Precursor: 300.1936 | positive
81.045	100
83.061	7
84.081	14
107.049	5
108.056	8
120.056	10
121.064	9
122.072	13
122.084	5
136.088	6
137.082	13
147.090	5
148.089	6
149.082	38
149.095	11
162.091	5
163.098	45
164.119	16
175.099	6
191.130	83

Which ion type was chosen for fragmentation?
[M+H]+
Assigned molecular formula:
C15H21N7
The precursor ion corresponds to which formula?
C15H22N7+
Which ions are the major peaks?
191.130 C10H15N4+, 163.098 C8H11N4+, 81.045 C4H5N2+
What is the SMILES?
CNc1cc(N2CCCC2CNc2ccnc(C)n2)ncn1
Instrument:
Bruker timsTOF Pro 2
CE:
60 eV
Collision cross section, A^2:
176.7
